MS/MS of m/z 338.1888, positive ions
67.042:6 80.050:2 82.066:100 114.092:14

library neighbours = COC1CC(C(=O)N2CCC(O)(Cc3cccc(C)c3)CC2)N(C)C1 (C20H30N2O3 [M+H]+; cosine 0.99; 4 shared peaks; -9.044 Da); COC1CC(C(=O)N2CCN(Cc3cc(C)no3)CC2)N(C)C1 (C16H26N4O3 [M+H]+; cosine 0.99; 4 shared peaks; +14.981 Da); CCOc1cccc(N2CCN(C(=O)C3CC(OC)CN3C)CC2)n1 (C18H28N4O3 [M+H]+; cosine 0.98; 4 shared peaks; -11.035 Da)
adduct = [M+H]+
candidate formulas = C19H28ClNO2 (+2.0 ppm), C17H24FN3O3 (+4.0 ppm), C14H29Cl2N5 (+4.5 ppm); 31 CHNOPSFCl formulas within 10 ppm
formula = C17H24FN3O3
precursor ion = C17H25FN3O3+
smiles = COC1CC(C(=O)N2CCC(Oc3ncccc3F)CC2)N(C)C1
instrument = Bruker timsTOF Pro 2
collision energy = 60 eV
ccs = 181.8
